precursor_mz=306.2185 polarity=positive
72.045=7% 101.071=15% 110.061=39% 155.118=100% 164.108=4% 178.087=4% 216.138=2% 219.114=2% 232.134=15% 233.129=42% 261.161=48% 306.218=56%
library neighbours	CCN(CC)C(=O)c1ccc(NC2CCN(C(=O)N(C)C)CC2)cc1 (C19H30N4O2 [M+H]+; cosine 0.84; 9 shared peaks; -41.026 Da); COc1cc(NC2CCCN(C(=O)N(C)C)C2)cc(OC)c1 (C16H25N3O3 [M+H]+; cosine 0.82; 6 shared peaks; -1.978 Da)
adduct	[M+H]+
neutral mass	305.2103
formula	C17H27N3O2
groups	aniline nitrogen, urea, benzene ring, piperidine
smiles	c1ccc(OCCC)cc1NC1CCN(C(=O)N(C)C)CC1
name	N,N-dimethyl-4-[(3-propoxyphenyl)amino]piperidine-1-carboxamide
instrument	Bruker timsTOF Pro 2
collision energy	20 eV
ccs	177.8
